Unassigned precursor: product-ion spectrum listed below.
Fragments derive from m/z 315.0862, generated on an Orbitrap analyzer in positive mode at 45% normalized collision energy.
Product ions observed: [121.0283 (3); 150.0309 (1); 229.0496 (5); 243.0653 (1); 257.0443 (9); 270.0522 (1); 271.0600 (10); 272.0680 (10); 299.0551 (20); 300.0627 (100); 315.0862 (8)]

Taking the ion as [M+H]+, the neutral mass is 315.0862 - 1.0073 = 314.0789 Da.
Note: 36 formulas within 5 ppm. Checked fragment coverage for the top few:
C15H16F2O3S +0.3 ppm, 100%
C17H14O6 -0.4 ppm, 100%
C8H16FN4O6P -0.7 ppm, 98%
C9H16ClFN4O5 -1.3 ppm, 98%
C8H16F2N6OS2 -1.9 ppm, 94%
Tied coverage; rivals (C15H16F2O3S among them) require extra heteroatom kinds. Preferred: C17H14O6, -0.4 ppm, RDBE 11.
My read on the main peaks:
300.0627 C16H12O6+, loss of a methyl radical (CH3)
299.0551 C16H11O6+, loss of CH4
272.0680 C15H12O5+, loss of C2H3O
271.0600 C15H11O5+, loss of C2H4O
257.0443 C14H9O5+, loss of C3H6O
Annotated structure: Kumatakenin (C17H14O6), COc1cc(O)c2c(=O)c(OC)c(-c3ccc(O)cc3)oc2c1
State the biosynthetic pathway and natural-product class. Shikimates and Phenylpropanoids > Flavonoids > Flavonols
